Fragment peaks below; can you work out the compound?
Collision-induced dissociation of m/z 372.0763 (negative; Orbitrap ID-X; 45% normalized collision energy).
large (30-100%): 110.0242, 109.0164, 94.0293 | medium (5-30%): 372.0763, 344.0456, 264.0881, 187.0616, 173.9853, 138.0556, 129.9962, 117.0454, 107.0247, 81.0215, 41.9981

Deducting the [M-H]- adduct from the precursor gives 372.0763 + 1.0073 = 373.0836 Da.
66 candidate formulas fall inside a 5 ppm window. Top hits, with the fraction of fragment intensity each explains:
C11H16ClN9O2S -0.1 ppm, 100%
C10H16N9O3PS +0.4 ppm, 100%
C16H15N5O4S -2.4 ppm, 100%
C10H14F3N5O7 -2.6 ppm, 97%
Coverage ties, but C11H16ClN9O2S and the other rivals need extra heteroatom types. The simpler C16H15N5O4S is right (-2.4 ppm; RDBE 12).
Explained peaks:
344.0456 C14H10N5O4S-, loss of ethylene (C2H4)
187.0616 C9H7N4O-, loss of C7H7NO3S
129.9962 C4H4NO2S-, loss of C12H10N4O2
94.0293 C5H4NO-, loss of C11H10N4O3S
41.9981 CNO-, loss of C15H14N4O3S; cyanate
Product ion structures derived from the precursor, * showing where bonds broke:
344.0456 *Oc1ncccc1S(=O)(=O)NC(=O)c1ccc(-n2cnnc2)cc1
187.0616 *NC(=O)c1ccc(-n2cnnc2)cc1
94.0293 *Oc1ncccc1*
Annotation: c1ccnc(OCC)c1S(=O)(=O)NC(=O)c1ccc(-n2cnnc2)cc1, C16H15N5O4S
Isomers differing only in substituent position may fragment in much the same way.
